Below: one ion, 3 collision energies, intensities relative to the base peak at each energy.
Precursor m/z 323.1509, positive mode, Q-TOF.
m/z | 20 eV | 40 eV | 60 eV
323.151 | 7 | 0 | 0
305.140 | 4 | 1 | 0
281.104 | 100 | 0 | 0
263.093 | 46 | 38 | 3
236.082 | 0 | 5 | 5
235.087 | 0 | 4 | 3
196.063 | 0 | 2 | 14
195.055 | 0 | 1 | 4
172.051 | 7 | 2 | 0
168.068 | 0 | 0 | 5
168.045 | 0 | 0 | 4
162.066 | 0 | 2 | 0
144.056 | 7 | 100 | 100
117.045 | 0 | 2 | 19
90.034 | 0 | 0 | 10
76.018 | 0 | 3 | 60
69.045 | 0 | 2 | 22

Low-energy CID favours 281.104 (C15H13N4O2+), whereas high-energy CID favours 144.056 (C8H6N3+).
Q: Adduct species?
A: [M+H]+
Q: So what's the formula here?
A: C18H18N4O2
Q: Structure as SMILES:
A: CC(C)Oc1ccccc1NC(=O)c1cc(-n2cccn2)ccn1
